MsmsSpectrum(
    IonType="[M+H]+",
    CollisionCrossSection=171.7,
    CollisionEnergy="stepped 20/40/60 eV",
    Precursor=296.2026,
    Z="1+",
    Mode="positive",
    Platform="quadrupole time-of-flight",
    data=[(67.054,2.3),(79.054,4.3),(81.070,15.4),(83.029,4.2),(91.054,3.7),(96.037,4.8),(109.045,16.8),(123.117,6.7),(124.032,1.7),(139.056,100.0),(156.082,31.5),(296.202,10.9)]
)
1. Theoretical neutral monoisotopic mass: 295.1948
2. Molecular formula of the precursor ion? C17H27FNO2+
3. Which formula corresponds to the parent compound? C17H26FNO2
4. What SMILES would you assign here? COc1ccc(F)c(CNC(C)(CO)C2CCCCC2)c1
